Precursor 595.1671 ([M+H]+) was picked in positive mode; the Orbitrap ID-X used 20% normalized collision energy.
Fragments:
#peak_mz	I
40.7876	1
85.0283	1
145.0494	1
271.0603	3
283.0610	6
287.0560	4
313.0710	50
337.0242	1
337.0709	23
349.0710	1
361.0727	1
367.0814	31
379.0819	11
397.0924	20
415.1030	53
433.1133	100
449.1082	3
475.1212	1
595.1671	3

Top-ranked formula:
C27H30O15
Natural-product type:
Shikimates and Phenylpropanoids / Flavonoids / Flavones
Top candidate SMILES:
O=c1cc(-c2ccc(O)cc2)oc2c(C3OC(CO)C(O)C(O)C3OC3OC(CO)C(O)C(O)C3O)c(O)cc(O)c12
Organisms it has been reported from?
Cannabis sativa, Trollius ledebouri, Adonis aleppica
